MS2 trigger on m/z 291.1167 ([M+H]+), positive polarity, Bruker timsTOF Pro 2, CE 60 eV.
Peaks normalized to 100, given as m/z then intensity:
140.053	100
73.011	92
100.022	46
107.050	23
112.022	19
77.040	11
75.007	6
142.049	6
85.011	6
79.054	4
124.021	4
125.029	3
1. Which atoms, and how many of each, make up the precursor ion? C15H19N2O2S+
2. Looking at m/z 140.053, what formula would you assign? C7H10NS+
3. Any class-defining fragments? 77.040 = phenyl
4. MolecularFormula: C15H18N2O2S
5. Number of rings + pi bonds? 8
6. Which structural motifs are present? amide, phenol, benzene ring, thiazole
7. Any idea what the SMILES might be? Cc1cnc(C(C)(C)NC(=O)Cc2cccc(O)c2)s1
